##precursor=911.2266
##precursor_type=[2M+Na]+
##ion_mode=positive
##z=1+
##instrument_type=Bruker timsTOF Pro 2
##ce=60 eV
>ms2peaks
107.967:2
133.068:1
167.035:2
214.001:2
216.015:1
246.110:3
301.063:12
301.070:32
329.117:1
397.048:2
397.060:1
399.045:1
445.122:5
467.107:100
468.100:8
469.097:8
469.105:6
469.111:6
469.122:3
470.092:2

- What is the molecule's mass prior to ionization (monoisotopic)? 444.1177
- Formula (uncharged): C22H24N2O4S2
- Give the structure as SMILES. O=C(Cc1ccc(S(=O)(=O)N2CCCC2)s1)NCCOc1ccc2ccccc2c1
